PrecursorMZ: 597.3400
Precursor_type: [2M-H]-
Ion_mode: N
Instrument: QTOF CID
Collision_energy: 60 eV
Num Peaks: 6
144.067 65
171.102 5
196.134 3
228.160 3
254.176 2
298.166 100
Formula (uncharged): C15H25NO5. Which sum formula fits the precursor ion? C30H49N2O10-. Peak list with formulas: 298.166 C15H24NO5-, 171.102 C9H15O3-, 144.067 C6H10NO3-. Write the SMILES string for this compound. O=C(O)C1CN(C(=O)CC2CCCC(OC)C2)CC(C)O1.
